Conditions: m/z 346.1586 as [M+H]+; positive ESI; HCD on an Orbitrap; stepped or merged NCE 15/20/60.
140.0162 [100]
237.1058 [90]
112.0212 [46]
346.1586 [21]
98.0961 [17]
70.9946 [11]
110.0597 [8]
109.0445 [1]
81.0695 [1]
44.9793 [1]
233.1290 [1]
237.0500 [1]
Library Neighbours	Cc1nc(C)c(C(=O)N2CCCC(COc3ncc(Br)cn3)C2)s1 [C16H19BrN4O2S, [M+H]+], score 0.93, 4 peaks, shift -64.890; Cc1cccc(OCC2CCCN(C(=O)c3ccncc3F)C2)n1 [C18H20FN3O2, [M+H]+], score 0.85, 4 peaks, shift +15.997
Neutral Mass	345.1511
Formula	C18H23N3O2S
Fragments	237.1058 C12H17N2OS+, 140.0162 C6H6NOS+, 112.0212 C5H6NS+
Rdbe	9
Groups	amide, pyridine, piperidine, thiazole
Smiles	Cc1nc(C)c(C(=O)N2CCC(COc3ncccc3C)CC2)s1
